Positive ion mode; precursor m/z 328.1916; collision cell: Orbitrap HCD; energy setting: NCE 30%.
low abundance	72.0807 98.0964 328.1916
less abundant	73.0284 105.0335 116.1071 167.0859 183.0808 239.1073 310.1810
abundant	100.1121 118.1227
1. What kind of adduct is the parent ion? [M+H]+
2. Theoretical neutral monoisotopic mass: 327.1834
3. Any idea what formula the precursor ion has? C20H26NO3+
4. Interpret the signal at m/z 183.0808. C13H11O+
5. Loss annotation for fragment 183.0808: C7H15NO2
6. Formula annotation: C20H25NO3
7. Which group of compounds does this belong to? Benzene and substituted derivatives / Diphenylmethanes
8. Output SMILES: CCN(CC)CCOC(=O)C(O)(c1ccccc1)c1ccccc1
9. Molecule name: Benactyzine
